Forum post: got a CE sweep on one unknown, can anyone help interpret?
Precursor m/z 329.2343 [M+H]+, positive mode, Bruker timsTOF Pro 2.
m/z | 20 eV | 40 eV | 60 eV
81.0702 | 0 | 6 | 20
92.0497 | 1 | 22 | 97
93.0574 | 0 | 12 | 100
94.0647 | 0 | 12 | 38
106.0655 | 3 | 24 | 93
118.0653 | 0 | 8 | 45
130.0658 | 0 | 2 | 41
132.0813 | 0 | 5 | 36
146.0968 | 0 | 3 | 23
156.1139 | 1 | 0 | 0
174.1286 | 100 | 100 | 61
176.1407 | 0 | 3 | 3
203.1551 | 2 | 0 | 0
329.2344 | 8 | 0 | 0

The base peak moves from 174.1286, C12H16N+, at the lowest energy to 93.0574, C6H7N+, at the highest.
Question: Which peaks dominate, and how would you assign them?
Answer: 174.1286 C12H16N+, 146.0968 C10H12N+, 132.0813 C9H10N+, 130.0658 C9H8N+, 118.0653 C8H8N+, 106.0655 C7H8N+, 94.0647 C6H8N+, 93.0574 C6H7N+
Question: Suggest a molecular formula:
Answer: C19H28N4O
Question: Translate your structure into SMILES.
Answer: CC(C)Cc1noc(CNC(c2cccnc2)C2CCCCC2)n1
Question: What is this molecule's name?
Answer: [cyclohexyl(pyridin-3-yl)methyl]({[3-(2-methylpropyl)-1,2,4-oxadiazol-5-yl]methyl})amine
